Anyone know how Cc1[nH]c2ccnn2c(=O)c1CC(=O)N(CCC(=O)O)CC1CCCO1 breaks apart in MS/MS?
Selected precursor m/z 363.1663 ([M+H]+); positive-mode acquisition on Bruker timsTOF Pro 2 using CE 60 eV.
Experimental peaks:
162.0668 100
134.0609 34
106.0657 14
77.0391 11
79.0550 10
114.0919 9
108.0560 7
133.0530 5
